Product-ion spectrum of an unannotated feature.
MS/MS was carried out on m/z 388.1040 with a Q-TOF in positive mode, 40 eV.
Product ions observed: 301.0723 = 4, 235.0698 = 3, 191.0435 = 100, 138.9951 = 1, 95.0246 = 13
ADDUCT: [M+H]+
FORMULA: C17H17ClF3N3O2
SMILES: O=C(c1cnn(CCC(F)(F)F)c1)N1CCOC(c2ccccc2Cl)C1
NAME: 2-(2-chlorophenyl)-4-[1-(3,3,3-trifluoropropyl)-1H-pyrazole-4-carbonyl]morpholine
